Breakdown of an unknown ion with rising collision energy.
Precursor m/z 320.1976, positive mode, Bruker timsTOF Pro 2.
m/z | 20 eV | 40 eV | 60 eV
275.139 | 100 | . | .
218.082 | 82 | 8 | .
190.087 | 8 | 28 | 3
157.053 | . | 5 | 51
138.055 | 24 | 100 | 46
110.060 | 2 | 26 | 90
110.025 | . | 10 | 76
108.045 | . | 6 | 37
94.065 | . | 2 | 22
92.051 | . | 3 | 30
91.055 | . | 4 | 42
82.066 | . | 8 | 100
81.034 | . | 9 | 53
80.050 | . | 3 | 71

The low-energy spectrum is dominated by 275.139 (C15H19N2O3+), the high-energy spectrum by 82.066 (C5H8N+).
- What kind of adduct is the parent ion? [M+H]+
- Fragment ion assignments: 275.139 C15H19N2O3+, 218.082 C12H12NO3+, 190.087 C11H12NO2+, 138.055 C7H8NO2+, 110.060 C6H8NO+, 108.045 C6H6NO+, 94.065 C6H8N+, 92.051 C6H6N+
- Assigned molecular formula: C17H25N3O3
- Molecular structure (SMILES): CN(C)C(CNC(=O)C1(C(=O)NC2CC2)CCC1)c1ccco1
